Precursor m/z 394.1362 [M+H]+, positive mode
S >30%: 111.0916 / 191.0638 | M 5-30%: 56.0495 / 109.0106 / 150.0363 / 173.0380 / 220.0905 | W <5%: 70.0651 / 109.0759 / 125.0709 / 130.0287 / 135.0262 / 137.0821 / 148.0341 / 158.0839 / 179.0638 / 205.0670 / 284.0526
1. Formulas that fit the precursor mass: C17H23N5O2S2 (-1.0 ppm), C17H29ClNO3PS (-1.3 ppm), C11H20ClF4N7O2 (-3.5 ppm), C17H26ClFNO4P (+4.4 ppm); 71 CHNOPSFCl formulas within 5 ppm
2. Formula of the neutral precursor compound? C17H23N5O2S2
3. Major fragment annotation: 220.0905 C11H14N3S+; 191.0638 C10H11N2S+; 179.0638 C9H11N2S+; 173.0380 C6H9N2O2S+; 111.0916 C6H11N2+
4. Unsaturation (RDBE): 9
5. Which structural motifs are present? sulfonamide, thiophene, pyrazole
6. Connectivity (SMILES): O=S(=O)(NCCn1nc(C)c(-c2ccsc2)c1C)c1c(C)nn(C)c1C
7. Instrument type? Orbitrap ID-X
8. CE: 60% (normalized)
